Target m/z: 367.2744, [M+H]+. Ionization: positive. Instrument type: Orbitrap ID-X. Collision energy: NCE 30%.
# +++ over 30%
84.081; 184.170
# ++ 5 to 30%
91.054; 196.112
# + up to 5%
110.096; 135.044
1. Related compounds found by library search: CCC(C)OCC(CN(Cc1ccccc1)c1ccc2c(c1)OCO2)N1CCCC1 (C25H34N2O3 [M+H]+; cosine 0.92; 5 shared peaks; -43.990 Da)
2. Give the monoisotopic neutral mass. 366.2671
3. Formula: C24H34N2O
4. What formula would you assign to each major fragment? 196.112 C14H14N+, 184.170 C11H22NO+, 91.054 C7H7+, 84.081 C5H10N+
5. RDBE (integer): 9
6. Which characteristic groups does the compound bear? tertiary amine; aniline nitrogen; benzene ring; pyrrolidine
7. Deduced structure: CC(C)COCC(CN(Cc1ccccc1)c1ccccc1)N1CCCC1
8. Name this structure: bepridil
